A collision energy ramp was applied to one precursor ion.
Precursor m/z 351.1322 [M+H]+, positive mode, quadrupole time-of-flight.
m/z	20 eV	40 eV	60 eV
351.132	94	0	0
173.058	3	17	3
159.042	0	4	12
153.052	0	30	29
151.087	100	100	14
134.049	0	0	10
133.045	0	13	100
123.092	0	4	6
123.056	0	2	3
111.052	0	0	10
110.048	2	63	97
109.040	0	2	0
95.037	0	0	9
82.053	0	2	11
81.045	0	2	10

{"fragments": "173.058 C9H8F3+, 159.042 C8H6F3+, 133.045 C9H6F+, 110.048 C5H6N2O+, 82.053 C4H6N2+", "formula": "C18H17F3N2O2", "smiles": "CC1CN(C(=O)CCc2ccccc2C(F)(F)F)c2cccnc2O1"}
